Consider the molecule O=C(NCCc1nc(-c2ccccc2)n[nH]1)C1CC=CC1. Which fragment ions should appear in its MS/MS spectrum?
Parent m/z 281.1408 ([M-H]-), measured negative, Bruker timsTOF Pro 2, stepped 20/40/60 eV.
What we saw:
#M/Z	Int.	Ion
115.043	173
130.067	31
157.065	81
158.073	861	C9H8N3-
170.073	38	C10H8N3-
187.099	781	C10H11N4-
281.142	1000	C16H17N4O-
Ion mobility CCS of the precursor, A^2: 173.4
